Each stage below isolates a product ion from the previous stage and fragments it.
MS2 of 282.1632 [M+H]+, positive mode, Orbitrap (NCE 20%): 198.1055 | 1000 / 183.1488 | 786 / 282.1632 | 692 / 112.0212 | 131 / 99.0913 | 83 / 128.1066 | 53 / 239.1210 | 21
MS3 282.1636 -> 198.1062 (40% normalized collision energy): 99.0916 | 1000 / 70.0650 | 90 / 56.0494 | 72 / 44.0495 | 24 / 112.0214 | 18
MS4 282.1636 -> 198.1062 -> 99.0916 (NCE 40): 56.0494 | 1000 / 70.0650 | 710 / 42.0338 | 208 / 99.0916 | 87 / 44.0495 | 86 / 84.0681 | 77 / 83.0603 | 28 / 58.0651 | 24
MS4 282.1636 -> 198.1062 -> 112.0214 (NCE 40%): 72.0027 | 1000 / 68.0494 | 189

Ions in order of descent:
C14H24N3OS+ -(C5H8O)-> C9H16N3S+ -(C4H5NS)-> C5H11N2+
C14H24N3OS+ -(C5H8O)-> C9H16N3S+ -(C4H10N2)-> C5H6NS+
{"formula": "C14H23N3OS", "smiles": "c1sc(CN2CCN(C(=O)CCCC)CC2)nc1C"}
